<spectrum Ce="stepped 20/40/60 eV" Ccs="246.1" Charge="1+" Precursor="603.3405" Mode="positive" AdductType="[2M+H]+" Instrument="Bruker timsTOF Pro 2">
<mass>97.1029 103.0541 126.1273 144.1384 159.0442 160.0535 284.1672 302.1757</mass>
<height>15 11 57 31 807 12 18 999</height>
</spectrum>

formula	C18H23NO3
fragments	302.1757 C18H24NO3+; 159.0442 C10H7O2+; 126.1273 C8H16N+
smiles	CCCC1(CO)CCN(C(=O)c2c(C)oc3ccccc23)C1
